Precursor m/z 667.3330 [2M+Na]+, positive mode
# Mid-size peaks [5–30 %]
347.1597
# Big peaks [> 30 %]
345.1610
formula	C17H26N2O2S
instrument	Bruker timsTOF Pro 2
collision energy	40 eV
ccs	256.0
